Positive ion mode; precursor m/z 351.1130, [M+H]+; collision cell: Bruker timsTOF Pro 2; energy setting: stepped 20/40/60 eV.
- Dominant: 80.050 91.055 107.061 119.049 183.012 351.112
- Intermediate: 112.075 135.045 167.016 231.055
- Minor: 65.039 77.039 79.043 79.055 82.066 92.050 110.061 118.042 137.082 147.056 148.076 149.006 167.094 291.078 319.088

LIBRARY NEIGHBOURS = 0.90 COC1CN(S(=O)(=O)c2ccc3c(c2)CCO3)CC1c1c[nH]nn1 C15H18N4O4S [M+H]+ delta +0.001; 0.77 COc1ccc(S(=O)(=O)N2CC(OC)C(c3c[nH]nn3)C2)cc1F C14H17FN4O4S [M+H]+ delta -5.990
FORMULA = C15H18N4O4S
FRAGMENTS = 183.012 C8H7O3S+, 119.049 C8H7O+, 91.055 C7H7+
GROUPS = methoxy; sulfonamide; benzene ring; pyrrolidine
SMILES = c12c(cccc1S(=O)(=O)N1CC(OC)C(c3c[nH]nn3)C1)CCO2
